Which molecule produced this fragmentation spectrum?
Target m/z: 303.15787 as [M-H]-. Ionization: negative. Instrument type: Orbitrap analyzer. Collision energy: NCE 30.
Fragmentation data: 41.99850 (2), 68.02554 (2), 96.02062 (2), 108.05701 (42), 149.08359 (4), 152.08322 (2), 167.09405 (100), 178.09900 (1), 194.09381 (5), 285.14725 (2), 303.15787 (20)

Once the [M-H]- adduct is accounted for, M = 303.15787 + 1.0073 = 304.1651 Da.
Candidates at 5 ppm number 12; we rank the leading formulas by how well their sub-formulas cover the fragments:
C14H20N6O2 +1.2 ppm, 100%
C11H21FN6O3 -2.5 ppm, 100%
C12H25N4O3P -4.2 ppm, 100%
C9H21ClN10 +4.0 ppm, 95%
C13H25ClN4O2 -4.8 ppm, 92%
Rather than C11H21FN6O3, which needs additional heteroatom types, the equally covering C14H20N6O2 is selected (+1.2 ppm, RDBE 8).
Formulas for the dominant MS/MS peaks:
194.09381 C9H12N3O2-, loss of C5H7N3
167.09405 C7H11N4O-, loss of C7H8N2O
149.08359 C7H9N4-, loss of C7H10N2O2
108.05701 C5H6N3-, loss of C9H13N3O2
All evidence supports C14H20N6O2 with the connectivity C(C(=O)NCC1CCC(c2ncn[nH]2)O1)n1nc(C)cc1C.
Isomeric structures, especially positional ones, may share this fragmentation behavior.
